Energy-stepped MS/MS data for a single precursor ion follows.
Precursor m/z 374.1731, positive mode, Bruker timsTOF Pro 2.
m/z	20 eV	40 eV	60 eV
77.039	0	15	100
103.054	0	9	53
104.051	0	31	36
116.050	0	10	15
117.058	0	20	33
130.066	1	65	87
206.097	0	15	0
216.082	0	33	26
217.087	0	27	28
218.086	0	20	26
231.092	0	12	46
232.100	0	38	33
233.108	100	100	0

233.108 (C16H13N2+) is most intense at low collision energy but is overtaken by 77.039 (C6H5+) at high collision energy.
{"adduct": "[M+H]+", "fragments": "233.108 C16H13N2+, 232.100 C16H12N2+, 231.092 C16H11N2+, 218.086 C15H10N2+, 216.082 C16H10N+, 77.039 C6H5+", "formula": "C20H19N7O", "smiles": "CN(Cc1cn(-c2ccccc2)nc1-c1ccccc1)C(=O)Cn1cnnn1", "name": "N-[(1,3-diphenyl-1H-pyrazol-4-yl)methyl]-N-methyl-2-(1H-1,2,3,4-tetrazol-1-yl)acetamide"}
